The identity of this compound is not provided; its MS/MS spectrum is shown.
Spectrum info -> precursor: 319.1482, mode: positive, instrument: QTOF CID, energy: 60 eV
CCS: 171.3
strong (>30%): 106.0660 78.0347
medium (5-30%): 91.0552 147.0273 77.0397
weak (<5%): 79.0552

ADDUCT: [M+H]+
FORMULA: C17H22N2O2S
SMILES: CC(C)c1ccccc1S(=O)(=O)N(C)C(C)c1ccccn1
